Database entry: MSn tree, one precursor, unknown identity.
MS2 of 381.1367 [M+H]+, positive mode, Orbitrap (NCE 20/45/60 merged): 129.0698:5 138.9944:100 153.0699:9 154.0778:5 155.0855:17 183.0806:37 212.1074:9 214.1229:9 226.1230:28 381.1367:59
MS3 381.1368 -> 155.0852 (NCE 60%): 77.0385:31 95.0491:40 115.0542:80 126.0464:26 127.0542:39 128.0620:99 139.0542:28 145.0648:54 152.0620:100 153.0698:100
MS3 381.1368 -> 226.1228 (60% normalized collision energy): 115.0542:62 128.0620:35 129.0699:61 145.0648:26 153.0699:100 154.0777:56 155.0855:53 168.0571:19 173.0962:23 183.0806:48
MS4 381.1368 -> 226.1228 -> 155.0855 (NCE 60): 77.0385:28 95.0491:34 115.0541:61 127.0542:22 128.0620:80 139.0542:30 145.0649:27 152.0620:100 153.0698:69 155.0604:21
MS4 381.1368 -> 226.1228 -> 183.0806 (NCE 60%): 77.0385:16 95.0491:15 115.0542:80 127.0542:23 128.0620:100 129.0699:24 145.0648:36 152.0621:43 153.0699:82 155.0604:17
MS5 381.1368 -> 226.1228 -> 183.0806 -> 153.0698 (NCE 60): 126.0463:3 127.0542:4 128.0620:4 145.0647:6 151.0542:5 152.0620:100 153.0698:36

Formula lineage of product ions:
C22H22ClN2O2+ -(C10H11ClN2O2)-> C12H11+
C22H22ClN2O2+ -(C7H6ClNO)-> C15H16NO+ -(C3H5NO)-> C12H11+
C22H22ClN2O2+ -(C7H6ClNO)-> C15H16NO+ -(C2H5N)-> C13H11O+ -(CH2O)-> C12H9+
Neutral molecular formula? C22H21ClN2O2
Q: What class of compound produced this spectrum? Benzoyl derivatives
Output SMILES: O=C(c1ccc(Cl)cc1)N1CCC(=Cc2ccc(C3=NCCO3)cc2)CC1
